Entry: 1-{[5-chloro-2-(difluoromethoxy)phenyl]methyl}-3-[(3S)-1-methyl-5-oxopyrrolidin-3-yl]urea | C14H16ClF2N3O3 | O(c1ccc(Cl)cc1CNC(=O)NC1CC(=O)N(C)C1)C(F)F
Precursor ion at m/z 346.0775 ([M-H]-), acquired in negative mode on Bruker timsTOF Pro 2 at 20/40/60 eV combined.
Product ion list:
126.996:101[C6H4ClO-] 140.005:66 154.005:71 156.021:999 199.029:417 200.024:22 249.027:28 296.082:352[C13H15ClN3O3-]
Ion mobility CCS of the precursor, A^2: 175.5
